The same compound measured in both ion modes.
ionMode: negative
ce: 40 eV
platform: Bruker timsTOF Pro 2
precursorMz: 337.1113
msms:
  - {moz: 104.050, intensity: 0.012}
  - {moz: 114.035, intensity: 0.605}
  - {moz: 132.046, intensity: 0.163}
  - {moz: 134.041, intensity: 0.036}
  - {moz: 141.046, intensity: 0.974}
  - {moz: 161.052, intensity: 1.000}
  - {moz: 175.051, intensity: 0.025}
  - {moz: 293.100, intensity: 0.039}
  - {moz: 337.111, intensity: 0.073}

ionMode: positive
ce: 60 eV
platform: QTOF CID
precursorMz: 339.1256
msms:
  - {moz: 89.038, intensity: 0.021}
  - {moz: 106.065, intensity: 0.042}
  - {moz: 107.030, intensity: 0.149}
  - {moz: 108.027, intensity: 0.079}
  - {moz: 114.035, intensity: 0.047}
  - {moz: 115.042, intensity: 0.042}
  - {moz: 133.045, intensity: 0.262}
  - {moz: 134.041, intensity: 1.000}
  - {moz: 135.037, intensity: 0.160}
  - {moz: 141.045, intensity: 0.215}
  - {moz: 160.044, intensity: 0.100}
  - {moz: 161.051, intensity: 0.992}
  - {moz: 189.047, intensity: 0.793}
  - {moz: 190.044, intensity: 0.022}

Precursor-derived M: 338.1186 from 337.1113 as [M-H]-, 338.1183 from 339.1256 as [M+H]+.
{"formula": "C18H15FN4O2", "fragments": "from the [M-H]- precursor, 161.052 C9H6FN2-, 141.046 C9H5N2-, 132.046 C8H6NO-, 114.035 C8H4N-", "smiles": "NC(=O)Cc1ccc(NC(=O)c2ccc(-n3cccn3)c(F)c2)cc1"}
